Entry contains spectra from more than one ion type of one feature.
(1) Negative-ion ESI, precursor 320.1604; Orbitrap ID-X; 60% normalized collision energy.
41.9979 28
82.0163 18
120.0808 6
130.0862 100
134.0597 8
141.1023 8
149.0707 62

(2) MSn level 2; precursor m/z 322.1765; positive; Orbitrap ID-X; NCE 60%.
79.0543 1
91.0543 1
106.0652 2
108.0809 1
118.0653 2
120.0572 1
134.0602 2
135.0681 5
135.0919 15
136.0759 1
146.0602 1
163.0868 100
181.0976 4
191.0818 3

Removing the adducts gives 321.1677 from 320.1604 as [M-H]-, 321.1692 from 322.1765 as [M+H]+.
FORMULA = C16H23N3O4
FRAGMENTS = from the [M-H]- precursor, 149.0707 C8H9N2O-, 134.0597 C8H8NO-, 130.0862 C6H12NO2-, 120.0808 C8H10N-, 41.9979 CNO-
SMILES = CCC(C)C(NC(=O)Cn1nc2c(cc1=O)CCCC2)C(=O)O
